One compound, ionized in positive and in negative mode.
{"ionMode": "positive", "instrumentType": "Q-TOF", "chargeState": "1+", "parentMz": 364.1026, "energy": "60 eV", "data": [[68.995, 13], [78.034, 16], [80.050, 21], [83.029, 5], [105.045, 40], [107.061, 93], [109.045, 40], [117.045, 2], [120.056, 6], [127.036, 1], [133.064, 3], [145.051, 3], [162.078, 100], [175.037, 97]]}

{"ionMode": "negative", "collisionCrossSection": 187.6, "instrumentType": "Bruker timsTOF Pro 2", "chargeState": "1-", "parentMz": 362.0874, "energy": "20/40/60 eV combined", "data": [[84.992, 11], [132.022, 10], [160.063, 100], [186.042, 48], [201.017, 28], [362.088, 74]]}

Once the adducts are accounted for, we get 363.0953 from 364.1026 as [M+H]+; 363.0947 from 362.0874 as [M-H]-.
FORMULA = C16H12F3N5O2
FRAGMENTS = from the [M-H]- precursor, 201.017 C9H4F3O2-; 186.042 C8H4N5O-; 160.063 C7H6N5-; 84.992 CF3O-
SMILES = O=C(Cc1ccc(OC(F)(F)F)cc1)Nc1nnc(-c2ccccn2)[nH]1
